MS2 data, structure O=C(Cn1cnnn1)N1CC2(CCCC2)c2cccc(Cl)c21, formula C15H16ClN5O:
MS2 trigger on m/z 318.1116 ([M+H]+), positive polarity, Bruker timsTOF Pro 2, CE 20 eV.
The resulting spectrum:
206.073:100 262.111:61 220.089:11 208.085:8 318.112:6 171.104:4 290.107:3
Collision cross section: 177.1
